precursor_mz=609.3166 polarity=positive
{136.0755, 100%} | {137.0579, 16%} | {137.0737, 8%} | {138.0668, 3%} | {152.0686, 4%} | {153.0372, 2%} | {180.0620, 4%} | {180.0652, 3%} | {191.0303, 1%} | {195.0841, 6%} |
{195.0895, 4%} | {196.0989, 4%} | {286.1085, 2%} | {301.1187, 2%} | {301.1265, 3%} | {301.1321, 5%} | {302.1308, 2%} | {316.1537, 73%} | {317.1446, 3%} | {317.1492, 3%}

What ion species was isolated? [2M+Na]+. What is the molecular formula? C16H23NO4. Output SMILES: c1(C)cccc(C)c1OCC(=O)NC(C(=O)OC)C(C)C. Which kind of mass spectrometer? Bruker timsTOF Pro 2. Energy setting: 60 eV. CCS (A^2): 256.8.
